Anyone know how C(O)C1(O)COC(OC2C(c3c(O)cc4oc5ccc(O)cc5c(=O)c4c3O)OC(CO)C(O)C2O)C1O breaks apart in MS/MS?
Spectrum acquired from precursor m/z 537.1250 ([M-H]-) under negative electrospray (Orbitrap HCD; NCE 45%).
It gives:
strong (>30%): 59.013 [C2H3O2-] 89.024 [C3H5O3-] 267.029 [C15H7O5-] 285.039 [C15H9O6-] 315.050 [C16H11O7-]
medium (5-30%): 71.013 [C3H3O2-] 243.029 [C13H7O5-] 256.037 [C14H8O5-] 297.039 [C16H9O6-] 309.040 [C17H9O6-] 327.050 [C17H11O7-] 387.071 [C19H15O9-]
weak (<5%): 255.029 [C14H7O5-] 269.044 [C15H9O5-] 284.032 [C15H8O6-] 329.066 [C17H13O7-] 345.060 [C17H13O8-] 369.060 [C19H13O8-] 405.082 [C19H17O10-] 417.082 [C20H17O10-]
